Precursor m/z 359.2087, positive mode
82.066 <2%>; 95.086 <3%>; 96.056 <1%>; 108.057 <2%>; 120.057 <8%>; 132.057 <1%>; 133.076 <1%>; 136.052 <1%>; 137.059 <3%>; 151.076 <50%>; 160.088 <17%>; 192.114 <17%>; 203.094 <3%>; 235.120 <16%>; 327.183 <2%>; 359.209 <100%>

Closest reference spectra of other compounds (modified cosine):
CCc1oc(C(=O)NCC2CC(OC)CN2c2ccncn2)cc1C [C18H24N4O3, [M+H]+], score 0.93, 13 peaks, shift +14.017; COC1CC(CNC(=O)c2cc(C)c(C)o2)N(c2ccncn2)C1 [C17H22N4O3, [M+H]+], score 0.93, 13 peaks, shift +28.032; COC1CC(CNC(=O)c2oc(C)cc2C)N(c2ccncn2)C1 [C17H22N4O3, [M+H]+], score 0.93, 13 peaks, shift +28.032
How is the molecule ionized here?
[M+H]+
What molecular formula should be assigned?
C19H26N4O3
In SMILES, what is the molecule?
CCc1cc(C(=O)NCC2CC(OC)CN2c2ccncn2)oc1CC
MS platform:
Bruker timsTOF Pro 2
Energy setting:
stepped 20/40/60 eV
Collision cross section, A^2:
195.2
